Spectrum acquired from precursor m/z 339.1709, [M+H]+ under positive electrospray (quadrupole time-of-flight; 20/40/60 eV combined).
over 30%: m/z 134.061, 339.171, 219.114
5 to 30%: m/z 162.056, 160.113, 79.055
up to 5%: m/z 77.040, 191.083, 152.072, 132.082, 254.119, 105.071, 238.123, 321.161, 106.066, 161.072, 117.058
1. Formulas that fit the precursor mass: C20H22N2O3 (+1.7 ppm), C13H27FN4OS2 (+7.7 ppm), C18H21F3N2O (+8.9 ppm), C16H18N8O (+9.7 ppm); 44 CHNOPSFCl formulas within 10 ppm
2. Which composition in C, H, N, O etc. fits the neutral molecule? C20H22N2O3
3. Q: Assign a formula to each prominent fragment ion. 219.114 C12H15N2O2+, 162.056 C9H8NO2+, 160.113 C11H14N+, 134.061 C8H8NO+, 79.055 C6H7+
4. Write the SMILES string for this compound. O=C(c1cc2c(cn1)OCCC2)N1CCCOC(c2ccccc2)C1
